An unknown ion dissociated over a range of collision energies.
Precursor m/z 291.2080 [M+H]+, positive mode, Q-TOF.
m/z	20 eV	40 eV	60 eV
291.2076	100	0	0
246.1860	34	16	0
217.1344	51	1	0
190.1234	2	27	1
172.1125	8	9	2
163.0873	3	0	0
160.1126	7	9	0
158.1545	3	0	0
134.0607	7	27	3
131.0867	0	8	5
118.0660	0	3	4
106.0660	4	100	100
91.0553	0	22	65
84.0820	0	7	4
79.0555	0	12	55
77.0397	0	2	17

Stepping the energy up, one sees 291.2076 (C17H27N2O2+) lose its lead to 106.0660 (C7H8N+).
1. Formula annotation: C17H26N2O2
2. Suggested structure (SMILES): NC(=O)C(c1ccccc1)N1CCC(OCC(C)C)CC1
